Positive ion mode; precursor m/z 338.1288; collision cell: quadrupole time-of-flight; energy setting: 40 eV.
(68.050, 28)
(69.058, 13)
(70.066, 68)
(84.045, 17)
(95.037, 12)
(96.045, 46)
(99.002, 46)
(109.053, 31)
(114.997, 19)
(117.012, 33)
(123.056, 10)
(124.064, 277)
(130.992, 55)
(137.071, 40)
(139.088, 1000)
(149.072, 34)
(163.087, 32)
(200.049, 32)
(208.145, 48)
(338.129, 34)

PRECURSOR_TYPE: [M+H]+
Candidate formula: C14H19N5O3S
Connectivity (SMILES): CN(C)c1ncccc1OC1CCN(S(=O)(=O)c2c[nH]cn2)C1
